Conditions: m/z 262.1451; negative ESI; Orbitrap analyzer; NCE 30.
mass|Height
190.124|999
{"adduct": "[M-H]-", "neutral_mass": "263.1521", "formula": "C15H21NO3", "fragments": "190.124 C12H16NO-", "smiles": "CCc1ccc(C(=O)N(CCC(=O)O)C(C)C)cc1"}
